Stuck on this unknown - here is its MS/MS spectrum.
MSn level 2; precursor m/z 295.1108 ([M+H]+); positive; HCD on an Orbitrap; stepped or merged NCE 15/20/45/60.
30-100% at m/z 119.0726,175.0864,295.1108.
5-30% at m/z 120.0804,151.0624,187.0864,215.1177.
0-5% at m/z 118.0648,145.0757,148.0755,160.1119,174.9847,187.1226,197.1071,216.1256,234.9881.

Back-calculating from [M+H]+, 295.1108 - 1.0073 yields a neutral mass of 294.1035 Da.
5 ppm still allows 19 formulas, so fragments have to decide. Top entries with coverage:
C14H18N2O3S -1.0 ppm, 98%
C12H12F2N6O -1.8 ppm, 86%
C8H19N6O2PS +2.5 ppm, 91%
C14H16ClFN4 -4.2 ppm, 87%
C14H18N2O3S accounts for the largest share of fragment intensity and is selected (-1.0 ppm, RDBE 7).
Annotated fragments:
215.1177 C13H15N2O+, loss of CH4O2S
187.0864 C11H11N2O+, loss of C3H8O2S
175.0864 C10H11N2O+, loss of C4H8O2S
120.0804 C8H10N+, loss of C6H9NO3S
119.0726 C8H9N+, loss of C6H10NO3S
Fragments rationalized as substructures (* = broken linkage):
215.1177 *C1CCN(C(=O)c2ccnc(C3CC3)c2)C1
120.0804 *c1ccnc(C2CC2)c1
119.0726 *c1ccnc(C2CC2)c1
Best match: CS(=O)(=O)C1CCN(C(=O)c2ccnc(C3CC3)c2)C1 [C14H18N2O3S]
